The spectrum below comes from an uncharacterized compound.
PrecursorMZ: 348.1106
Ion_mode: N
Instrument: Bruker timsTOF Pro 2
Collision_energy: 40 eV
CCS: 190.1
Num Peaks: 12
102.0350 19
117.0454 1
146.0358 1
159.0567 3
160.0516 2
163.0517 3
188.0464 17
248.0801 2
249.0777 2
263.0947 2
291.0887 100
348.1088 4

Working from [M-H]-: M = 348.1106 + 1.0073 = 349.1179 Da.
77 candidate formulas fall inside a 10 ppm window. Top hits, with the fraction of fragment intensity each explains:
C18H15N5O3 +1.1 ppm, 100%
C13H16ClN9O +3.6 ppm, 100%
C16H20N3O4P -3.6 ppm, 100%
C12H16N9O2P +4.1 ppm, 100%
C17H20ClN3O3 -4.1 ppm, 100%
Candidate C18H15N5O3 preferred (+1.1 ppm, RDBE 14); candidates such as C13H16ClN9O achieve the same coverage only with more heteroatom kinds.
Candidate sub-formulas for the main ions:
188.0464 C9H6N3O2-, loss of C9H8N2O
102.0350 C7H4N-, loss of C11H10N4O3
Fragments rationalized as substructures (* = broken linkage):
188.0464 *C(=O)Nc1ncnc2oc(C)c(C)c12
Pretty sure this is Cc1nnc(-c2ccc(C(=O)Nc3ncnc4oc(C)c(C)c34)cc2)o1 - formula checks out as C18H15N5O3.
